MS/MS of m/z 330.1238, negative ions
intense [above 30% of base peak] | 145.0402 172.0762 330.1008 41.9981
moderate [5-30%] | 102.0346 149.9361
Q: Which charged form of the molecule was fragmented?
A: [M-H]-
Q: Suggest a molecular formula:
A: C20H17N3O2
Q: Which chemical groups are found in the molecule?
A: amide; nitrile; benzene ring
Q: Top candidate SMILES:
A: Cc1oc(-c2ccccc2)nc1CCNC(=O)c1cccc(C#N)c1
Q: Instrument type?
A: Orbitrap ID-X
Q: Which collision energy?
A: NCE 30
